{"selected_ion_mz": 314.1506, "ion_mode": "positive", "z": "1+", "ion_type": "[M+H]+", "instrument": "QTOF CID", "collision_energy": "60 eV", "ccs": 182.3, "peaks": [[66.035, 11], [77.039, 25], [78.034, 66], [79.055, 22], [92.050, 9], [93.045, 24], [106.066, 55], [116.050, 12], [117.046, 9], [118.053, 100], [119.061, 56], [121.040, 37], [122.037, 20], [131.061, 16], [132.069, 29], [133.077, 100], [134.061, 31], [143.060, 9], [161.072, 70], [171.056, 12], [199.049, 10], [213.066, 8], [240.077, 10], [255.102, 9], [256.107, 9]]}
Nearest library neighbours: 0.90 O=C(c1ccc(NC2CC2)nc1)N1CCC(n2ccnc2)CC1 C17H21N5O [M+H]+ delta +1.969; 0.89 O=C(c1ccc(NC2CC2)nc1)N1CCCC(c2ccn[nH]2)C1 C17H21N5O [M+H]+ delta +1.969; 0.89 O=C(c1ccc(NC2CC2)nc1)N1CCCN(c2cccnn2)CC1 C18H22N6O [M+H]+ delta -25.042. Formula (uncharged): C17H19N3O3. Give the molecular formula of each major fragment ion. 161.072 C9H9N2O+; 133.077 C8H9N2+; 119.061 C7H7N2+; 118.053 C7H6N2+; 78.034 C5H4N+. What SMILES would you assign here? COc1cc(NC(=O)c2ccc(NC3CC3)nc2)cc(OC)c1.
